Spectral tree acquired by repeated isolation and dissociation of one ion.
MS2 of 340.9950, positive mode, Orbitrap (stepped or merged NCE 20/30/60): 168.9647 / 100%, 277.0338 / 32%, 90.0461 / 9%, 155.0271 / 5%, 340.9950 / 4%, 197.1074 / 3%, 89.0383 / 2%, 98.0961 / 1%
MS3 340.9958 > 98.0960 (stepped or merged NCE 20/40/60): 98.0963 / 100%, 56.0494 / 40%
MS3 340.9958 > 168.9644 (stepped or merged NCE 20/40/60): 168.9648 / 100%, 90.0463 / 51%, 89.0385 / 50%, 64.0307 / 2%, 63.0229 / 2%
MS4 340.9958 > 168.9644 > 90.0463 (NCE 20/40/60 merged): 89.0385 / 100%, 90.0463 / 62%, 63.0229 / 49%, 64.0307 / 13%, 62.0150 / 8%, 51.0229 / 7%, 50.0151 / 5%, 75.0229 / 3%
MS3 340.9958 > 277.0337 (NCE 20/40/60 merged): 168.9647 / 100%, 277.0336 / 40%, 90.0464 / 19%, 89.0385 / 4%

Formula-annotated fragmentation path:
C13H14BrN2O2S+ -(C6H8N2O2S)-> C7H6Br+ -(Br)-> C7H6+
Adduct	[M+H]+
Formula	C13H13BrN2O2S
Name	(4-bromophenyl)-N-(5-methyl-2-pyridinyl)methanesulfonamide
Smiles	c1cc(Br)ccc1CS(=O)(=O)Nc1ccc(C)cn1
